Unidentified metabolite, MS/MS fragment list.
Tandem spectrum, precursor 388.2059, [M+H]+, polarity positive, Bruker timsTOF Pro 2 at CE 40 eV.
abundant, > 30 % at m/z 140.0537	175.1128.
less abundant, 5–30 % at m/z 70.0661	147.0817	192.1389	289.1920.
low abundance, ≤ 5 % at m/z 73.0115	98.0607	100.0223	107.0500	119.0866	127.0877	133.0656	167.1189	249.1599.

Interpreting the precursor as [M+H]+ gives M = 388.2059 - 1.0073, i.e. 387.1986 Da.
70 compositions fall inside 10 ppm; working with C21H29N3O2S (+1.5 ppm; RDBE 9).
Working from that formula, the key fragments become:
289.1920 C17H25N2O2+, loss of C4H5NS
192.1389 C12H18NO+, loss of C9H12N2OS
175.1128 C12H15O+, loss of C9H15N3OS
147.0817 C10H11O+, loss of C11H19N3OS
140.0537 C7H10NS+, loss of C14H20N2O2
Putative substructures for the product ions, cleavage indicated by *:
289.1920 *C(C)(C)NCC(=O)N1CCCC1c1ccc(OCC)cc1
192.1389 *N1CCCC1c1ccc(OCC)cc1
175.1128 *CCCC(*)c1ccc(OCC)cc1
147.0817 *CC(*)c1ccc(OCC)cc1
These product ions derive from CCOc1ccc(C2CCCN2C(=O)CNC(C)(C)c2ncc(C)s2)cc1, molecular formula C21H29N3O2S.
Exact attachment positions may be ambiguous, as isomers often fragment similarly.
